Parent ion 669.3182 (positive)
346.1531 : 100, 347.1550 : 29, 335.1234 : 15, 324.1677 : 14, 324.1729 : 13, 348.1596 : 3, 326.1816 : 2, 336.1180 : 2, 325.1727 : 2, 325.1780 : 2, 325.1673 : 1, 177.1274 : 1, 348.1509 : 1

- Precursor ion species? [2M+Na]+
- What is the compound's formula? C19H21N3O2
- Which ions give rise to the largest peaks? 346.1531 C19H21N3NaO2+
- Tentative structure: Cc1ccc(CN2CC(C(=O)Nc3ncccc3C)CC2=O)cc1
- Give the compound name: 1-[(4-methylphenyl)methyl]-N-(3-methylpyridin-2-yl)-5-oxopyrrolidine-3-carboxamide
- Instrument: Bruker timsTOF Pro 2
- Energy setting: 20 eV
- Collision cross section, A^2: 246.7
